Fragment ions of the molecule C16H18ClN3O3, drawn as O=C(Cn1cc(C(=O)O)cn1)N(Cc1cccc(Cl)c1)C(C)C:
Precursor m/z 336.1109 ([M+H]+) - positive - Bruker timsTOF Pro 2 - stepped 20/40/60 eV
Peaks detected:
dominant [>30%]: 125.0162
intermediate [5-30%]: 89.0392 / 292.1219 / 294.0648 / 336.1112
minor [<5%]: 99.0003 / 205.0532
Ion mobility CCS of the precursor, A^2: 177.7
